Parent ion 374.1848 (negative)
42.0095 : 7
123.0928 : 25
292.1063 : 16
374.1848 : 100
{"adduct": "[M-H]-", "candidate_formulas": "C12H31Cl2N7O2 (+1.2 ppm), C17H33Cl2F2NO (+3.6 ppm), C18H25N5O4 (+3.8 ppm); 27 CHNOPSFCl formulas within 5 ppm", "formula": "C18H25N5O4", "precursor_ion": "C18H24N5O4-", "fragments": "292.1063 C12H14N5O4-", "smiles": "COc1cc(C(=O)NCc2nnnn2C2CCCCC2)cc(OC)c1OC", "instrument": "Orbitrap ID-X", "collision_energy": "NCE 20"}
